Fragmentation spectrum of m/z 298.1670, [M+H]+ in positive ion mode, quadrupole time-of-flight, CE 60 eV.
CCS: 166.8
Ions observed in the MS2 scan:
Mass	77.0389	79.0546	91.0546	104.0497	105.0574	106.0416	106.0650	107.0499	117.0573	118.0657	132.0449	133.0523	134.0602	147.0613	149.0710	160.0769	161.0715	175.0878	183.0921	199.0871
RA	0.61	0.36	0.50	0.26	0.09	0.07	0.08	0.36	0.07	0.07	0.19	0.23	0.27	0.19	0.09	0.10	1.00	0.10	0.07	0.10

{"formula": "C16H19N5O", "smiles": "Cc1ccc2oc(N3CCC(Cn4ccnn4)CC3)nc2c1", "name": "5-methyl-2-{4-[(1H-1,2,3-triazol-1-yl)methyl]piperidin-1-yl}-1,3-benzoxazole"}
